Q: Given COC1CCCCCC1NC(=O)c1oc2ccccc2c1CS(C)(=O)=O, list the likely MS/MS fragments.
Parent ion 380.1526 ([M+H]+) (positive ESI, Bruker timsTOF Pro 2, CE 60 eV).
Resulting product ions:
DOMINANT (> 30 %): [91.0548; 95.0864; 102.0473; 103.0549; 119.0501; 131.0498; 145.0657; 146.0612; 147.0449; 159.0450; 174.0556; 175.0398]
INTERMEDIATE (5–30 %): [67.0548; 77.0390; 130.0426]
